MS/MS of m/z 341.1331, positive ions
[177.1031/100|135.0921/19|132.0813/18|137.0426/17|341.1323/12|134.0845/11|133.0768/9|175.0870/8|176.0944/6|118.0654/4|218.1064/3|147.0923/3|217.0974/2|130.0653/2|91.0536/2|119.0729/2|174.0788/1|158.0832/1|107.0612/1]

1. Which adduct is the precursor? [M+H]+
2. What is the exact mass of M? 340.1245
3. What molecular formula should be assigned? C19H20N2O2S
4. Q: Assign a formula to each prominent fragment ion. 177.1031 C10H13N2O+; 135.0921 C8H11N2+; 132.0813 C9H10N+
5. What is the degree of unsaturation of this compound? 11
6. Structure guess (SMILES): CC(=O)N1CCc2cc(NC(=O)CSc3ccc(C)cc3)ccc21
7. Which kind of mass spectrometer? Bruker timsTOF Pro 2
8. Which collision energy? stepped 20/40/60 eV
9. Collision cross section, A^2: 190.9
